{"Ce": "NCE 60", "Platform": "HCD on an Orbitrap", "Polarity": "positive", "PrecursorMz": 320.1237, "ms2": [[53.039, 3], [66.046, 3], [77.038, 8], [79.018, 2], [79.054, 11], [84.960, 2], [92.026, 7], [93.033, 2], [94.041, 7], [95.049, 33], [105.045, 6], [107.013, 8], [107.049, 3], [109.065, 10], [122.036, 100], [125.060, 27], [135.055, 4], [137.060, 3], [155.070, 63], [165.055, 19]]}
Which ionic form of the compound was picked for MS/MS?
[M+H]+
What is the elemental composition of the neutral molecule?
C15H17N3O5
Give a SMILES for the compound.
COc1cc(OC)cc(C(=O)N2CCC3(C2)NC(=O)NC3=O)c1
